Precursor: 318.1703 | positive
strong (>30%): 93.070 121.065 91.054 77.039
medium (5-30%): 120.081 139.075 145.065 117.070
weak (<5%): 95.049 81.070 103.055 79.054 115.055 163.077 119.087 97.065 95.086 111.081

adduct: [M+H]+
neutral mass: 317.1627
formula: C18H23NO4
fragments: 121.065 C8H9O+; 93.070 C7H9+; 91.054 C7H7+
smiles: c1(C)ccccc1C(CC(=O)O)NC(=O)C1CC12CCOCC2
instrument: Bruker timsTOF Pro 2
collision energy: 40 eV
ccs: 176.3
